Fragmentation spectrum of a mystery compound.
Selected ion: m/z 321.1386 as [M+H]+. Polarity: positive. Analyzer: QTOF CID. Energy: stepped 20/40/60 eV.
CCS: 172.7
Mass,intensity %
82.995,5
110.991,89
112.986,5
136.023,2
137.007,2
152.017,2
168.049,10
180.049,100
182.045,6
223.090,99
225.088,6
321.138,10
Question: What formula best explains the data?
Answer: C15H20N4O2S
Question: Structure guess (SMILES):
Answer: CCc1nnc(CN2CCCN(C(=O)c3ccsc3)CC2)o1
Question: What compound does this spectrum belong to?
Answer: 1-[(5-ethyl-1,3,4-oxadiazol-2-yl)methyl]-4-(thiophene-3-carbonyl)-1,4-diazepane
